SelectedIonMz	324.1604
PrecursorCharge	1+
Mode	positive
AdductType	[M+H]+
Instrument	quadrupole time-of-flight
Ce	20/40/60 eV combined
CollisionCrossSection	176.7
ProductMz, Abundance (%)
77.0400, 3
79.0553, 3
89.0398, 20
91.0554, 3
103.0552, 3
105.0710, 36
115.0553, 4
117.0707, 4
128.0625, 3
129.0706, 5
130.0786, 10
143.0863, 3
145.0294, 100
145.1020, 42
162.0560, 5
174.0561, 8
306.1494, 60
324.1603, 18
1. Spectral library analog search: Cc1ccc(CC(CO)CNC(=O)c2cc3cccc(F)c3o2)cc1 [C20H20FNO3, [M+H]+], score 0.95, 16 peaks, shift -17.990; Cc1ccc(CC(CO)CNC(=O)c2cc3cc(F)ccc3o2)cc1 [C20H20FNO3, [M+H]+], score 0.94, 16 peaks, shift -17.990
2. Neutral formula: C20H21NO3
3. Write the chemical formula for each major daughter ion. 306.1494 C20H20NO2+, 145.1020 C11H13+, 145.0294 C9H5O2+
4. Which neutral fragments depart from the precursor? H2O (water) to 306.1494
5. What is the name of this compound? N-{3-hydroxy-2-[(4-methylphenyl)methyl]propyl}-1-benzofuran-2-carboxamide
6. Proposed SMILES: Cc1ccc(CC(CO)CNC(=O)c2cc3ccccc3o2)cc1
